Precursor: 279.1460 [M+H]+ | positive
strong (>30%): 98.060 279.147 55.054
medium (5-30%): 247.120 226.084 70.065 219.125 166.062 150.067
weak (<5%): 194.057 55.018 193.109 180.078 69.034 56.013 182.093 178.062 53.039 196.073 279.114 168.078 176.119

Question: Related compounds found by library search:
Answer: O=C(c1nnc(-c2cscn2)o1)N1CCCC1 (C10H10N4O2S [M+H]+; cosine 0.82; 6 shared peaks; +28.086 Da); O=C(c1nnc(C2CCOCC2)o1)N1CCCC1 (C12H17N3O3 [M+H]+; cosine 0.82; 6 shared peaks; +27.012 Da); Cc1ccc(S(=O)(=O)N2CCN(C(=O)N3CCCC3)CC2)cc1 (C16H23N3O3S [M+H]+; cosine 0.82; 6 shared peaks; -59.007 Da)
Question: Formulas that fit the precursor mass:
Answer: C11H23N2O4P (-2.9 ppm), C13H18N4O3 (+3.0 ppm), C12H23ClN2O3 (-3.6 ppm); 6 CHNOPSFCl formulas within 5 ppm
Question: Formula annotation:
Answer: C13H18N4O3
Question: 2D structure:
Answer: C1CCN(C(=O)c2nnc3n2CC(C(=O)OC)CC3)C1
Question: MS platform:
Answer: Orbitrap ID-X
Question: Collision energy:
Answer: NCE 45%
